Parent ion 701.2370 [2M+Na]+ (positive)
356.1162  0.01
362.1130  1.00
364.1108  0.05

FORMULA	C17H22ClNO4
PRECURSOR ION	C34H44Cl2N2NaO8+
RDBE	7
INSTRUMENT	Bruker timsTOF Pro 2
COLLISION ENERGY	stepped 20/40/60 eV
CCS	256.4
